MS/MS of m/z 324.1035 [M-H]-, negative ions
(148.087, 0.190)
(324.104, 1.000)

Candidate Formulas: C7H16F5N7S (-0.1 ppm), C15H15N7S (-0.6 ppm), C17H18F3NS (-1.3 ppm); 30 CHNOPSFCl formulas within 5 ppm
Formula: C15H15N7S
Smiles: CC(C)Cc1cc(-c2nnc3sc(-c4ccncc4)nn23)n[nH]1
Instrument: Orbitrap ID-X
Collision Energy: 20% (normalized)
